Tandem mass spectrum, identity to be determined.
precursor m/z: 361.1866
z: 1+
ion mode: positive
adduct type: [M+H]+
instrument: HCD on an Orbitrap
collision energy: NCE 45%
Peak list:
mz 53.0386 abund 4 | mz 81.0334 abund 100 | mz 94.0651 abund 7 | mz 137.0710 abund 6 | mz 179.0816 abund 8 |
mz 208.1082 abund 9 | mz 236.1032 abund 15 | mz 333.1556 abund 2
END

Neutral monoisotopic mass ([M+H]+): 361.1866 - 1.0073 = 360.1793 Da
The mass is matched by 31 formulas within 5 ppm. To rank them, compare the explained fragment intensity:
C13H25ClN8O2 +1.2 ppm, 100%
C18H24N4O4 -1.2 ppm, 100%
C12H25N8O3P +1.7 ppm, 100%
C11H21FN10O3 +3.1 ppm, 100%
C11H24N10O2S -3.1 ppm, 100%
Tied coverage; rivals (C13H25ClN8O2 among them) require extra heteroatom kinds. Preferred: C18H24N4O4, -1.2 ppm, RDBE 9.
Assigned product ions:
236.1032 C11H14N3O3+, loss of C7H11NO
208.1082 C10H14N3O2+, loss of C8H11NO2
179.0816 C9H11N2O2+, loss of C9H14N2O2
137.0710 C7H9N2O+, loss of C11H16N2O3
94.0651 C6H8N+, loss of C12H17N3O4
81.0334 C5H5O+, loss of C13H20N4O3
53.0386 C4H5+, loss of C14H20N4O4
Which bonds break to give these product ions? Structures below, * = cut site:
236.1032 *C(=O)C1CCCN(c2cc(=O)n(C)c(=O)n2*)C1
137.0710 *CNC(=O)C1CCCN(*)C1
81.0334 *Cc1ccco1
These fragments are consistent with 1-(3-ETHYL-1-METHYL-2,6-DIOXO-1,2,3,6-TETRAHYDROPYRIMIDIN-4-YL)-N-[(FURAN-2-YL)METHYL]PIPERIDINE-3-CARBOXAMIDE, C18H24N4O4 (CCn1c(N2CCCC(C(=O)NCc3ccco3)C2)cc(=O)n(C)c1=O).
